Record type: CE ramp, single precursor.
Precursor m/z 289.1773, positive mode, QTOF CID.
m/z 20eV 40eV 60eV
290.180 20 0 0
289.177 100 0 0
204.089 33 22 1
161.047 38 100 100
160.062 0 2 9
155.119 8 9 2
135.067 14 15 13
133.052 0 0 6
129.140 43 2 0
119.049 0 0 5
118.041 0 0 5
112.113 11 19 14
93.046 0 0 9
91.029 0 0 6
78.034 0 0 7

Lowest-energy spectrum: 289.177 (C14H21N6O+) on top. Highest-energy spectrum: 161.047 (C7H5N4O+) on top.
Question: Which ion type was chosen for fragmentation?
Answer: [M+H]+
Question: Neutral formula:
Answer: C14H20N6O
Question: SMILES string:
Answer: C1CCCN(CCNC(=O)Nc2nc3ccccn3n2)C1
